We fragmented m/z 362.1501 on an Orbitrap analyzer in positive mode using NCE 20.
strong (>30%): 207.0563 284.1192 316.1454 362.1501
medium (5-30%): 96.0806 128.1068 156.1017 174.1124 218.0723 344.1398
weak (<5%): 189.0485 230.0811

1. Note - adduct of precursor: [M+H]+
2. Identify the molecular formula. C18H20FN3O4
3. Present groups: carboxylic acid, amide, methoxy, benzene ring, piperidine, pyrazole, aryl fluoride
4. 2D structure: COCC1(C(=O)O)CCN(C(=O)c2cc(-c3ccc(F)cc3)n[nH]2)CC1
